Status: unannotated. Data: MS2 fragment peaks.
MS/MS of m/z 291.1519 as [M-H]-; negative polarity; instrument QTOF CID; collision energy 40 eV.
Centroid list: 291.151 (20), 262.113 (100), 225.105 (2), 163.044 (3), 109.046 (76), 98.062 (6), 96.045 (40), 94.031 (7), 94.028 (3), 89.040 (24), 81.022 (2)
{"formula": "C16H21FN2O2", "smiles": "CCC(NC(=O)C1CCCC(=O)N1)c1ccc(C)c(F)c1", "name": "(2R)-N-[(1S)-1-(3-fluoro-4-methylphenyl)propyl]-6-oxopiperidine-2-carboxamide"}
